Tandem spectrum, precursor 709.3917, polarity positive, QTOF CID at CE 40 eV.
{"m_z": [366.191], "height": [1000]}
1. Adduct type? [2M+Na]+
2. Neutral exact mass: 343.2008
3. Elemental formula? C18H25N5O2
4. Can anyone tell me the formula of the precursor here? C36H50N10NaO4+
5. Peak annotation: 366.191 C18H25N5NaO2+
6. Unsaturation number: 9
